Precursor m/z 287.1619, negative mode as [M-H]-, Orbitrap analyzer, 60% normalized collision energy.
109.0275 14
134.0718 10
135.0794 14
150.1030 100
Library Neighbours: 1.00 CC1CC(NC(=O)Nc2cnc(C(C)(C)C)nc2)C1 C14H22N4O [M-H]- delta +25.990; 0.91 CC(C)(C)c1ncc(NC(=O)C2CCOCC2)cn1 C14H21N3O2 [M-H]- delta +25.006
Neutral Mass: 288.1699
Candidate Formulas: C9H20F4N6 (+2.1 ppm), C13H24N2O5 (+2.3 ppm), C14H20N6O (-2.4 ppm), C16H23F3O (-3.2 ppm); 7 CHNOPSFCl formulas within 5 ppm
Formula: C14H20N6O
Fragments: 150.1030 C8H12N3-, 135.0794 C7H9N3-, 134.0718 C7H8N3-
Smiles: Cn1cc(CNC(=O)Nc2cnc(C(C)(C)C)nc2)cn1
